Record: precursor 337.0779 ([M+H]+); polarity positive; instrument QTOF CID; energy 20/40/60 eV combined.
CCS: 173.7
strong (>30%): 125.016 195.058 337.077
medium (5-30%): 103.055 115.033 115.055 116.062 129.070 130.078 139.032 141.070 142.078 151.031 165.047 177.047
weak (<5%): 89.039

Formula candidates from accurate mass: C16H17ClN2O2S (+2.1 ppm), C22H12N2S (-4.5 ppm), C17H18ClO3P (+7.2 ppm), C17H12N4O2S (+7.5 ppm); 110 CHNOPSFCl formulas within 10 ppm. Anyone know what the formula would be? C16H17ClN2O2S. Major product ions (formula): 195.058 C9H11N2OS+; 151.031 C9H8Cl+; 142.078 C11H10+; 139.032 C8H8Cl+; 125.016 C7H6Cl+. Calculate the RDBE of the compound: 9. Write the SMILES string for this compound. Cc1cnc(NC(=O)C2(c3ccccc3Cl)CCOCC2)s1.
